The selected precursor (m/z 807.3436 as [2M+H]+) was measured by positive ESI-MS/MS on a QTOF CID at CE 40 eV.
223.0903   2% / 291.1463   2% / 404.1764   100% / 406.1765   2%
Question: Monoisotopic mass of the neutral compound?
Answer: 403.1678
Question: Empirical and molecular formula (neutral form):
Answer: C19H25N5O3S
Question: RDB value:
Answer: 10
Question: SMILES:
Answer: CCc1ncc(C(=O)N2CCCC(n3ncc(N4CCOCC4)cc3=O)C2)s1
